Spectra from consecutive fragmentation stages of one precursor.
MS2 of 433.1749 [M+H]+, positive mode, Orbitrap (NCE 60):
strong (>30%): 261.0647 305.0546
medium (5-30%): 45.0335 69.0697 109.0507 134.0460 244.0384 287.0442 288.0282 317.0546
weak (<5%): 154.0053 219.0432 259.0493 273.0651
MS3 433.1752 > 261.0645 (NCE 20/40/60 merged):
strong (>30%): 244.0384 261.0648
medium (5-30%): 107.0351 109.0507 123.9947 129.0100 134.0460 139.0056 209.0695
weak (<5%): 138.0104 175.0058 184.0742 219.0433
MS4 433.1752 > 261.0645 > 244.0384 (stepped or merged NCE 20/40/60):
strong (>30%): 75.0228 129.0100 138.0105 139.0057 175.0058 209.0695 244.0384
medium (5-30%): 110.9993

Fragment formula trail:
C20H26ClN6O3+ -(C9H16O3)-> C11H10ClN6+ -(H3N)-> C11H7ClN5+
{"formula": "C20H25ClN6O3", "class": "Purines and purine derivatives", "smiles": "c1(Cl)cc(Nc2nc(NC(CO)C(C)C)nc3c2ncn3C(C)C)ccc1C(=O)O", "name": "Purvalanol B"}
